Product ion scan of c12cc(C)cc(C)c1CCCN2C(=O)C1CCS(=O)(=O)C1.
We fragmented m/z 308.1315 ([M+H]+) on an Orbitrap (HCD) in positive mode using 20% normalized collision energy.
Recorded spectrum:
mz,norm. int. (%)
162.1280,100
308.1321,62
165.0219,11
161.1202,10
147.0112,8
129.0007,6
